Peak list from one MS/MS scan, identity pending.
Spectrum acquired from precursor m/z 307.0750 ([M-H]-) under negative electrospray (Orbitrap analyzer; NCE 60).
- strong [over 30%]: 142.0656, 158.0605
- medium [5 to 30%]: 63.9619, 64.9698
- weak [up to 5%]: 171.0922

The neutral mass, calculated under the [M-H]- assumption, is 307.0750 + 1.0073 = 308.0823 Da.
32 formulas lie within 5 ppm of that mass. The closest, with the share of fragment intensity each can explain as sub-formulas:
C9H17ClN6O2S +0.2 ppm, 100%
C8H17N6O3PS +0.7 ppm, 100%
C14H16N2O4S -2.6 ppm, 100%
Equal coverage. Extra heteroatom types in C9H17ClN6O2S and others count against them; C14H16N2O4S stands (-2.6 ppm, RDBE 8).
Sub-formulas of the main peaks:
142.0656 C10H8N-, loss of C4H7NO4S
64.9698 HO2S-, loss of C14H14N2O2
63.9619 O2S-, loss of C14H15N2O2
What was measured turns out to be Cc1cc(S(=O)(=O)N(C)C(C)C(=O)O)c2ncccc2c1, i.e. C14H16N2O4S.
Closely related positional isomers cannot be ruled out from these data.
